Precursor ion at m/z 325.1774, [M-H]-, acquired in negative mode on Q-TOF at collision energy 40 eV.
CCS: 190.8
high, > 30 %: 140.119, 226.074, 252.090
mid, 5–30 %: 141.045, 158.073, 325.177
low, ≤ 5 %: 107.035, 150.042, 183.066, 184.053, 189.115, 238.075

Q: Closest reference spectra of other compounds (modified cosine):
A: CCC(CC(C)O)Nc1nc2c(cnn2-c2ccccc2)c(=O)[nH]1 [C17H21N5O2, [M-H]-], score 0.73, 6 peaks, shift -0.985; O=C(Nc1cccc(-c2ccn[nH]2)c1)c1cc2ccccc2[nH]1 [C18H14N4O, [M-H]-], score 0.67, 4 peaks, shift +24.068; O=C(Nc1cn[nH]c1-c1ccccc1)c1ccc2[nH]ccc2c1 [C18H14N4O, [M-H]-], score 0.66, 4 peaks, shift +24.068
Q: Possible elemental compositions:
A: C22H24F2 (+0.2 ppm), C17H22N6O (-2.6 ppm), C16H29ClF2O2 (+6.9 ppm); 31 CHNOPSFCl formulas within 10 ppm
Q: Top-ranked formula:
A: C17H22N6O
Q: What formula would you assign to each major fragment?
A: 252.090 C13H10N5O-, 226.074 C11H8N5O-
Q: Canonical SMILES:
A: [nH]1c(NC(CN)CC(C)C)nc2c(cnn2-c2ccccc2)c1=O
